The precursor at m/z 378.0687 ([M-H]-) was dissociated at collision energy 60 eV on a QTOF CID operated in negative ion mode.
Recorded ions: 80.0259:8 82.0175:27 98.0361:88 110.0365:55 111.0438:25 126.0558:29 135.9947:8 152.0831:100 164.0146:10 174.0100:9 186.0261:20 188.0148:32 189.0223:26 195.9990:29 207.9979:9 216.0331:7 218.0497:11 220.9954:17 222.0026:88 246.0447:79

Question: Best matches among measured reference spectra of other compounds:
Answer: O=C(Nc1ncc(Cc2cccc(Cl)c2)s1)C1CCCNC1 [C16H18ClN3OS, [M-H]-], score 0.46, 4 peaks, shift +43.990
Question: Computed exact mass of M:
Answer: 379.0757
Question: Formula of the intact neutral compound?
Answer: C17H18ClN3O3S
Question: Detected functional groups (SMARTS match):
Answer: carboxylic acid; amide; tertiary amine; benzene ring; pyrrolidine; thiazole; aryl chloride
Question: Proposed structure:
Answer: Cc1sc(NC(=O)CN2CCC(C(=O)O)C2)nc1-c1ccc(Cl)cc1
Question: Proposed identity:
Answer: 1-({[4-(4-chlorophenyl)-5-methyl-1,3-thiazol-2-yl]carbamoyl}methyl)pyrrolidine-3-carboxylic acid
